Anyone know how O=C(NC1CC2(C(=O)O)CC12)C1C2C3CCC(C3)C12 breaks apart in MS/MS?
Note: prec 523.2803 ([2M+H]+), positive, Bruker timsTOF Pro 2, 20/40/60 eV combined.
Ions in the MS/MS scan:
n | m/z | intensidade | atribuição
:--- | :--- | :--- | :---
1 | 262.1440 | 65 | C15H20NO3+
2 | 244.1335 | 100 | C15H18NO2+
3 | 152.1063 | 7 | C9H14NO+
4 | 135.0805 | 14 | C9H11O+
5 | 110.0605 | 2 | C6H8NO+
6 | 107.0856 | 4 | C8H11+
7 | 93.0334 | 11 | C6H5O+
8 | 79.0546 | 7 | C6H7+
